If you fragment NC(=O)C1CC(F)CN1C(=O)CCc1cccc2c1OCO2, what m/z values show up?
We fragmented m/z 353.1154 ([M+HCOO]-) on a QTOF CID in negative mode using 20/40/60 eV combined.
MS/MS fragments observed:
(111.0559; 81) [C5H7N2O-], (149.0465; 57), (150.0571; 76), (162.0555; 223) [C9H8NO2-], (286.0763; 370), (287.1030; 1000) [C15H15N2O4-]
(307.1091; 271) [C15H16FN2O4-]
